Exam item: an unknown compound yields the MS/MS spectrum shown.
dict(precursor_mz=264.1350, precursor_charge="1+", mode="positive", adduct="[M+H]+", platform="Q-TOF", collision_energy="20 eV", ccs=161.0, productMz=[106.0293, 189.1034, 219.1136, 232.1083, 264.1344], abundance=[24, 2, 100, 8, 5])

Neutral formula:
C13H17N3O3
Which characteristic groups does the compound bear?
amide; methoxy; tertiary amine; nitrile; pyrrolidine; furan
Proposed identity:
1-[(5-cyanofuran-2-yl)methyl]-2-(methoxymethyl)pyrrolidine-2-carboxamide
Tentative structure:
COCC1(C(N)=O)CCCN1Cc1ccc(C#N)o1
